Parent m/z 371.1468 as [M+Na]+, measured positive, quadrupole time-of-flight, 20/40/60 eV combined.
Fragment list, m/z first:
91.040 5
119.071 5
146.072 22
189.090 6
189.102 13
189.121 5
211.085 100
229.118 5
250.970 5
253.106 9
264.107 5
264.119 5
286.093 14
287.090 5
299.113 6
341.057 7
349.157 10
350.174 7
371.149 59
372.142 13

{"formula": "C20H20N4O2", "smiles": "O=C1CCCN1c1ccc(NCc2noc(Cc3ccccc3)n2)cc1", "name": "1-(4-{[(5-benzyl-1,2,4-oxadiazol-3-yl)methyl]amino}phenyl)pyrrolidin-2-one"}
